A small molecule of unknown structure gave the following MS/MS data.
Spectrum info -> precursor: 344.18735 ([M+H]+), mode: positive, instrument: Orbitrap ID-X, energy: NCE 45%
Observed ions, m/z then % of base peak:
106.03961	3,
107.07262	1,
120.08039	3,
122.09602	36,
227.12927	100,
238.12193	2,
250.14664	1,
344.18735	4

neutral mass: 343.1797
precursor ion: C21H22N5+
fragments: 122.09602 C8H12N+
formula: C21H21N5
rdbe: 14
groups: aniline nitrogen; benzene ring; imidazole; pyrimidine
name: 2-[4-(dimethylamino)phenyl]-N-(4-methylphenyl)imidazo[1,2-a]pyrimidin-3-amine
smiles: Cc1ccc(Nc2c(-c3ccc(N(C)C)cc3)nc3ncccn23)cc1
